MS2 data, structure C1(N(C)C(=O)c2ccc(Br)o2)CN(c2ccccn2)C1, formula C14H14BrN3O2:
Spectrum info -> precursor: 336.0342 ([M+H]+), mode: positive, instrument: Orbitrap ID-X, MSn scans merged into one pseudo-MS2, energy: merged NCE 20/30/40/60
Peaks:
Minor	196.087 [C12H10N3+] 170.071 [C10H8N3+] 116.049 [C8H6N+] 106.065 [C7H8N+] 89.038
Intermediate	318.024 [C14H13BrN3O+] 256.108 [C14H14N3O2+] 241.981 [C9H9BrNO2+] 228.113 [C13H14N3O+] 185.955 [C6H5BrNO+] 172.923 [C5H2BrO2+] 134.060 [C8H8NO+] 132.068 [C8H8N2+] 107.060 [C6H7N2+] 96.044 [C5H6NO+] 78.034 [C5H4N+] 51.023 [C4H3+]
Dominant	336.034 [C14H15BrN3O2+] 133.076 [C8H9N2+]
